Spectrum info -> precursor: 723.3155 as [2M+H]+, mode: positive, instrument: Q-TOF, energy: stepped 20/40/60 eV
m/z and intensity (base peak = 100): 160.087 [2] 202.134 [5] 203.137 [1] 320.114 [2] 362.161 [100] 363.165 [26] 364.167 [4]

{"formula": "C20H19N5O2", "fragments": "362.161 C20H20N5O2+, 202.134 C12H16N3+", "smiles": "CCCn1ccnc1-c1cccc(NC(=O)c2cc(-c3ccco3)[nH]n2)c1"}
